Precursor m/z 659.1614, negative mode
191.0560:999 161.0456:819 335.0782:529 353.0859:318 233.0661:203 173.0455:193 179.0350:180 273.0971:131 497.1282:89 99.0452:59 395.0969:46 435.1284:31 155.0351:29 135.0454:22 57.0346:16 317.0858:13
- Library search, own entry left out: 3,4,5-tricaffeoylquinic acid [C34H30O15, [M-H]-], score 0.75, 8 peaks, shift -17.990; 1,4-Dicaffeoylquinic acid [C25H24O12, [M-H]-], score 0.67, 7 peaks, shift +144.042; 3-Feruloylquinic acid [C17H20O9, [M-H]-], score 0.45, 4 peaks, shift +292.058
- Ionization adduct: [M-H]-
- Neutral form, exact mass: 660.1690
- What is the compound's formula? C31H32O16
- Write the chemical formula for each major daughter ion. 335.0782 C16H15O8-; 233.0661 C9H13O7-; 191.0560 C7H11O6-; 173.0455 C7H9O5-; 161.0456 C6H9O5-
- What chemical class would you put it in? Pentacarboxylic acids and derivatives
- Translate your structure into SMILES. CC(O)(CC(=O)O)CC(=O)OC1C(OC(=O)C=Cc2ccc(O)c(O)c2)CC(O)(C(=O)O)CC1OC(=O)C=Cc1ccc(O)c(O)c1
- Compound: 4-O-(4-Carboxy-3-hydroxy-3-methylbutanoyl)-3,5-di-O-caffeoylquinic acid
- Which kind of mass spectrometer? Orbitrap ID-X
- Collision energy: NCE 30
